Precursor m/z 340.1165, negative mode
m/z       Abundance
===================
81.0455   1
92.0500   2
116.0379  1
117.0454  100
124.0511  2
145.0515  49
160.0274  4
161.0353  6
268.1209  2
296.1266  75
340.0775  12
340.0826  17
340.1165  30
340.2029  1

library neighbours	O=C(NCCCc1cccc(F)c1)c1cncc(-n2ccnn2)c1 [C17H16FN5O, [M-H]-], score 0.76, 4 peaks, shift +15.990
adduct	[M-H]-
candidate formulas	C15H15N7O3 (+0.4 ppm), C13H24ClNO7 (-1.0 ppm), C20H17F2NO2 (+3.1 ppm), C14H28ClNO2S2 (-3.6 ppm), C10H15F4N7O2 (+4.2 ppm); 34 CHNOPSFCl formulas within 5 ppm
formula	C15H15N7O3
smiles	Cn1cc(C(=O)NCCn2cc(-c3ccc(C(=O)O)cn3)nn2)cn1
instrument	Orbitrap ID-X
collision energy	NCE 20%
